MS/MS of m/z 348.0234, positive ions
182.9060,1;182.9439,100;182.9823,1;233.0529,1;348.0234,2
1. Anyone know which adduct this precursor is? [M+H]+
2. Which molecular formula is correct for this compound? C16H14BrNO3
3. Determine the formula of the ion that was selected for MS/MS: C16H15BrNO3+
4. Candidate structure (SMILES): N(C(=O)CC)c1ccc(OC(=O)c2ccccc2Br)cc1
5. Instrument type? Orbitrap ID-X
6. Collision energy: NCE 30
